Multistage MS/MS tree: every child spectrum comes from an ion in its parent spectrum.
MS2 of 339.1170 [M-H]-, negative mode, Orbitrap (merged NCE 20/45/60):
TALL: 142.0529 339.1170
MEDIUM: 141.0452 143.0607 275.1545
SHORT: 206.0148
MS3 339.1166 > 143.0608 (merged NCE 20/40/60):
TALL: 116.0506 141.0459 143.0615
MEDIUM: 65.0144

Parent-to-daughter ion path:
C19H19N2O2S- -(C10H12O2S)-> C9H7N2-
formula	C19H20N2O2S
smiles	O=S(=O)(Nc1cnc2ccccc2c1)c1c(C)c(C)cc(C)c1C
